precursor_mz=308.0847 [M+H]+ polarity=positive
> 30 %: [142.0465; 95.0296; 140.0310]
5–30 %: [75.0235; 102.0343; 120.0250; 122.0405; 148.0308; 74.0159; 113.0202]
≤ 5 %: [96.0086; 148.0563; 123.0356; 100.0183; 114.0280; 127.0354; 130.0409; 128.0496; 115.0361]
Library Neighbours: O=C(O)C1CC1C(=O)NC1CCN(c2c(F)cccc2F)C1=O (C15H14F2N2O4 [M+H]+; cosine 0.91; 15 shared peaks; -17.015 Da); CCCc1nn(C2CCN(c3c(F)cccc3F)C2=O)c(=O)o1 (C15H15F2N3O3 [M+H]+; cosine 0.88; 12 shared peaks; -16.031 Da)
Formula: C14H11F2N3O3
Smiles: O=C(NC1CCN(c2c(F)cccc2F)C1=O)c1ccon1
Name: N-[1-(2,6-difluorophenyl)-2-oxopyrrolidin-3-yl]-1,2-oxazole-3-carboxamide
Instrument: Bruker timsTOF Pro 2
Collision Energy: 60 eV
Ccs: 162.9
